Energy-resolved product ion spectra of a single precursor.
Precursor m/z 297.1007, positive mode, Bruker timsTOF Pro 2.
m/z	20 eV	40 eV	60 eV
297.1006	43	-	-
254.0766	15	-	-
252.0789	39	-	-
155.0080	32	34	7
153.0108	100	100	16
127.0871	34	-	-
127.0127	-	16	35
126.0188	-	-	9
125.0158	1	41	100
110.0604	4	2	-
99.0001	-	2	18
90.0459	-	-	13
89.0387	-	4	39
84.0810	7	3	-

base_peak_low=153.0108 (C8H6ClO+); base_peak_high=125.0158 (C7H6Cl+)
What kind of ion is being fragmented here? [M+H]+
Q: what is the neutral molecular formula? C14H17ClN2O3
Proposed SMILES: Cc1ccc(C(=O)N2CCCC(O)(C(N)=O)C2)cc1Cl
